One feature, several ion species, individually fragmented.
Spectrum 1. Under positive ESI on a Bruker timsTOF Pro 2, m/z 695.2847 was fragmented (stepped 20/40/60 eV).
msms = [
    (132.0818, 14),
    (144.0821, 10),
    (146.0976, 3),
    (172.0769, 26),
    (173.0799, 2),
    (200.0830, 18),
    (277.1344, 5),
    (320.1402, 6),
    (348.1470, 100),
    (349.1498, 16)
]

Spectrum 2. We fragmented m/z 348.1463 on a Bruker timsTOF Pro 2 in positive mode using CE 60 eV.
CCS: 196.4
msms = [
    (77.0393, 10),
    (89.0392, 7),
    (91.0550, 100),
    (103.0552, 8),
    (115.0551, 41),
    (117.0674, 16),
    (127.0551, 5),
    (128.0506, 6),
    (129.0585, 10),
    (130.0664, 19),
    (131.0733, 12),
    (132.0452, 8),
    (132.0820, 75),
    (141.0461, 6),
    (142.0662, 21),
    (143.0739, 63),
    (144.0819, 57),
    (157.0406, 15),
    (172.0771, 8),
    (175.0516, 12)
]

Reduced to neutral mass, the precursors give 347.1387 from 695.2847 as [2M+H]+; 347.1390 from 348.1463 as [M+H]+.
Based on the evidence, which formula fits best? C19H17N5O2. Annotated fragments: from the [2M+H]+ precursor, 348.1470 C19H18N5O2+; 200.0830 C11H10N3O+. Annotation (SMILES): c1(NC(=O)c2nnn(-c3ccc(C)cc3)c2C)ccc2c(c1)C(=O)NC2. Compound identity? 5-methyl-1-(4-methylphenyl)-N-(3-oxo-2,3-dihydro-1H-isoindol-5-yl)-1H-1,2,3-triazole-4-carboxamide.
